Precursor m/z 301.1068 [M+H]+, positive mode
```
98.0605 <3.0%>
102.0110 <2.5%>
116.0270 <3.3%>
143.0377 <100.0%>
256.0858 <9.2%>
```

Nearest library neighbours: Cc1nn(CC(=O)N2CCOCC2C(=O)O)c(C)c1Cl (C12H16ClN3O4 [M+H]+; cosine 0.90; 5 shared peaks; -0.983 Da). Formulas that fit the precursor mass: C9H20N2O7S (+1.3 ppm), C12H17ClN4O3 (+2.0 ppm), C12H25ClO2S2 (+3.6 ppm), C10H21FN2O3S2 (+5.9 ppm), C13H20N2O2S2 (+9.7 ppm); 45 CHNOPSFCl formulas within 10 ppm. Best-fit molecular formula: C12H17ClN4O3. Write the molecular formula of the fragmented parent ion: C12H18ClN4O3+. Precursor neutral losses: CH3NO (formamide (or NH3 + CO)) to 256.0858. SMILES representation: Cc1nn(CC(=O)N2CCOCC2C(N)=O)c(C)c1Cl. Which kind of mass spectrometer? Bruker timsTOF Pro 2. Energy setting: 40 eV. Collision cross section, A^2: 160.9.
